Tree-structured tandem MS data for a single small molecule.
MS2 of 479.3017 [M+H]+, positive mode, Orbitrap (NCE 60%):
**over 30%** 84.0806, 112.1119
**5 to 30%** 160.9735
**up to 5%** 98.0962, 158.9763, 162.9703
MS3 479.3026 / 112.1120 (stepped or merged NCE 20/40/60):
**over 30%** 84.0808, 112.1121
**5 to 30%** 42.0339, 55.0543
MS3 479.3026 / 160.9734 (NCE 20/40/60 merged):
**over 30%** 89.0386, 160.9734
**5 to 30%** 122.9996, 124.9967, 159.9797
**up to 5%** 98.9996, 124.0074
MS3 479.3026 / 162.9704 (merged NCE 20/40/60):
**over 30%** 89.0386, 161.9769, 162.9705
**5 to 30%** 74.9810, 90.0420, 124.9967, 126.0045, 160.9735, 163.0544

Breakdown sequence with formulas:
C28H39N4O3+, minus C21H25N3O3 gives C7H14N+
1. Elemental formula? C28H38N4O3
2. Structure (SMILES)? COc1cc2c(NC3CCN(C)CC3)cc(-c3ccc(C)o3)nc2cc1OCCCN1CCCC1
